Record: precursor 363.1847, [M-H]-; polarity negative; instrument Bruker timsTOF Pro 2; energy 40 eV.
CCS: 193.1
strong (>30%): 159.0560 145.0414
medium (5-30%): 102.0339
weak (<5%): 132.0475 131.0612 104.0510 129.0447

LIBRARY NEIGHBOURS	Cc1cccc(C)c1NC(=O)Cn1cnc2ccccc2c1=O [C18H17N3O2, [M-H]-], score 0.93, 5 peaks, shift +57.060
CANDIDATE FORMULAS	C21H24N4O2 (+5.6 ppm), C21H32OS2 (+6.9 ppm), C16H33N2O3PS (-8.2 ppm); 47 CHNOPSFCl formulas within 10 ppm
FORMULA	C21H24N4O2
FRAGMENTS	159.0560 C9H7N2O-; 145.0414 C8H5N2O-; 131.0612 C8H7N2-; 102.0339 C7H4N-
SMILES	c1ccccc1N(CC)CCCNC(=O)Cn1cnc2ccccc2c1=O
